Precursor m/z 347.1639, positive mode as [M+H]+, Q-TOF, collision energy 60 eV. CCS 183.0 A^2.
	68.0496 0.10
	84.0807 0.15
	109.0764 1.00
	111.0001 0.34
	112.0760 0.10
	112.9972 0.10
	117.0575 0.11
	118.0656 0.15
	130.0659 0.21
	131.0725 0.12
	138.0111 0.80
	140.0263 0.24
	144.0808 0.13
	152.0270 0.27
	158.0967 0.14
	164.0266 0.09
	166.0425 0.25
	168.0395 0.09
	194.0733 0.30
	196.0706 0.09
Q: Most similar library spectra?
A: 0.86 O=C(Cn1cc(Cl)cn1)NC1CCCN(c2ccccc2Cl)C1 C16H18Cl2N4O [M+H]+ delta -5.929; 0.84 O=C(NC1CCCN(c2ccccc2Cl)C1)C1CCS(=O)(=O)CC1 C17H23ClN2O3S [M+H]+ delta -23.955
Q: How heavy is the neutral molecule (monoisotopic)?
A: 346.1560
Q: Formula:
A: C18H23ClN4O
Q: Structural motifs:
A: amide, aniline nitrogen, benzene ring, piperidine, pyrazole, aryl chloride
Q: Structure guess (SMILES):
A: Cc1n[nH]c(C)c1CC(=O)NC1CCCN(c2ccccc2Cl)C1
